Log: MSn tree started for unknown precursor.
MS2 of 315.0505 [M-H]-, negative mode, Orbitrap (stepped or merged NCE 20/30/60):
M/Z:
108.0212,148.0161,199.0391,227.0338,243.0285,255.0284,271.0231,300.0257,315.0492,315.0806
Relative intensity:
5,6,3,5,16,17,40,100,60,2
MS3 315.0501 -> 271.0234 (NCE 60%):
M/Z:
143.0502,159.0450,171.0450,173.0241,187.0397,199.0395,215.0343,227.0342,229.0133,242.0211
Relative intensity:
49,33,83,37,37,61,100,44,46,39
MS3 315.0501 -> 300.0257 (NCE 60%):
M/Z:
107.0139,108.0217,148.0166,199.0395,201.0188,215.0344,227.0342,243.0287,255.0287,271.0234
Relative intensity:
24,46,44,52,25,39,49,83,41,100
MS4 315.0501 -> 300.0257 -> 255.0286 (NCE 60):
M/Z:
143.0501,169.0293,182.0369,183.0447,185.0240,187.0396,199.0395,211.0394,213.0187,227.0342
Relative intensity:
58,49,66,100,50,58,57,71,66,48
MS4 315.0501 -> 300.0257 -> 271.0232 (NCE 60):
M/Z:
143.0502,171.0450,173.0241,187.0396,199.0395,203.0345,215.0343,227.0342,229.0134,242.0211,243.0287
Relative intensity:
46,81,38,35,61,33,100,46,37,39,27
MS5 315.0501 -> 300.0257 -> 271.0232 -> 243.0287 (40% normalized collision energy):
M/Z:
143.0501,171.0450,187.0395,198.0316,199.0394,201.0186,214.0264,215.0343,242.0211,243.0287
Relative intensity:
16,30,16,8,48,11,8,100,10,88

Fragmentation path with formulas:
C16H11O7- -(C2H4O)-> C14H7O6-
C16H11O7- -(CH3)-> C15H8O7- -(CHO2)-> C14H7O5-
C16H11O7- -(CH3)-> C15H8O7- -(CHO)-> C14H7O6- -(CO)-> C13H7O5-
Formula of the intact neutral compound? C16H12O7. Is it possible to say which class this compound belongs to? Phenylpropanoids and polyketides > Flavonoids > O-methylated flavonoids. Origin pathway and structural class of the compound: Shikimates and Phenylpropanoids > Flavonoids > Flavonols. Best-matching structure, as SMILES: COc1c(-c2ccc(O)c(O)c2)oc2cc(O)cc(O)c2c1=O. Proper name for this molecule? 3-O-Methylquercetin. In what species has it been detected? Cistus laurifolius, Vitex polygama, among others.
